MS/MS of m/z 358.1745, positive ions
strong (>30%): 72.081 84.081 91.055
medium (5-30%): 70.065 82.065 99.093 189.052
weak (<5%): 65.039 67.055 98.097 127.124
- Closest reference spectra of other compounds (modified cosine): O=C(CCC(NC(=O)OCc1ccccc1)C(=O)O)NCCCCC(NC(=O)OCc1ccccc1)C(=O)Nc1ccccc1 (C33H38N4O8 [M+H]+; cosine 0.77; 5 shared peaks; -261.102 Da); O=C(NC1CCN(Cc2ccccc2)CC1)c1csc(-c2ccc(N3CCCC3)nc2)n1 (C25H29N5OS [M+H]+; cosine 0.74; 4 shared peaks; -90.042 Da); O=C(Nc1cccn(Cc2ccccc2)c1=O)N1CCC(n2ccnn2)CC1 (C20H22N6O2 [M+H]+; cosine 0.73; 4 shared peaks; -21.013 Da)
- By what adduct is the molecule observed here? [M+H]+
- How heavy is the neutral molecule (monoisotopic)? 357.1664
- So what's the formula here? C17H22F3N3O2
- What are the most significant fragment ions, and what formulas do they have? 99.093 C5H11N2+, 91.055 C7H7+, 84.081 C5H10N+, 82.065 C5H8N+, 72.081 C4H10N+
- What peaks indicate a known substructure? 91.055 = benzyl/tropylium; 84.081 = tetrahydropyridinium (piperidine type)
- Structure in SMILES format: O=C(NCc1ccccc1OCC(F)(F)F)N1CCN2CCC1CC2
- Which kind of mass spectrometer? Bruker timsTOF Pro 2
- Energy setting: 60 eV
- Collision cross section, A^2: 181.8
